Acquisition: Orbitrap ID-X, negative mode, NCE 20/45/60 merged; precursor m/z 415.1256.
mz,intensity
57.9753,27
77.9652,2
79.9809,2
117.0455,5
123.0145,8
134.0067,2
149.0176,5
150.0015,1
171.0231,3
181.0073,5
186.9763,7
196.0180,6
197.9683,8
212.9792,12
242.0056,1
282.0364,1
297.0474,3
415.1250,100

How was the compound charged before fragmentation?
[M-H]-
From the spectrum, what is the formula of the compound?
C20H24N4O2S2
Deduced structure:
NS(=O)(=O)c1ccc(NC(=S)N2CCN(CC=Cc3ccccc3)CC2)cc1
